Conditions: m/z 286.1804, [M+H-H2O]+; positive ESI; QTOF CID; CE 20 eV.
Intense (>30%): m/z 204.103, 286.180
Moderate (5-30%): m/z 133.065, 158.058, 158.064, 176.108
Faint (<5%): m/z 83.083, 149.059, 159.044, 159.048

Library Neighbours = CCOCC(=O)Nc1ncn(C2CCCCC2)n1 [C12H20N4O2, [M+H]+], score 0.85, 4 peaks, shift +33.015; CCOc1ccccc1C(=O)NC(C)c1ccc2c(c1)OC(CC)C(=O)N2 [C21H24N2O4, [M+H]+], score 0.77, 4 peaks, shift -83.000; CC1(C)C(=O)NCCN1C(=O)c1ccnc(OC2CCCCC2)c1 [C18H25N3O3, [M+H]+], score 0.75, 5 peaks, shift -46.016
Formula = C18H25NO3
Name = 2-{2-[cyclohexyl(ethyl)carbamoyl]ethyl}benzoic acid
Smiles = CCN(C(=O)CCc1ccccc1C(=O)O)C1CCCCC1
